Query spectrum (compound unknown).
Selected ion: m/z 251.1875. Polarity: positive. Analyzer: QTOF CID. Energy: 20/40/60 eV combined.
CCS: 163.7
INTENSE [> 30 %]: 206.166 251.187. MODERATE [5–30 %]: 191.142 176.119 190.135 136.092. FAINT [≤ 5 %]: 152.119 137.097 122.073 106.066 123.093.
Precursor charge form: [M+H]+. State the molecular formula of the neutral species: C13H22N4O. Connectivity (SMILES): CC(C)C(Nc1ccnc(C(C)(C)C)n1)C(N)=O.
